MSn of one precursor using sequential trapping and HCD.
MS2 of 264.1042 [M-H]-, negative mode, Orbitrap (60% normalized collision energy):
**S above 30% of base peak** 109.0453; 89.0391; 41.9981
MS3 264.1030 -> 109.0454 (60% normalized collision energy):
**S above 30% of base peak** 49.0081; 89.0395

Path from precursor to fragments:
C14H15FNO3- -(C7H9NO3)-> C7H6F-
Molecular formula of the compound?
C14H16FNO3
Give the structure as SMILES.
Cc1ccc(C(=O)N2CCC(C)(C(=O)O)C2)cc1F
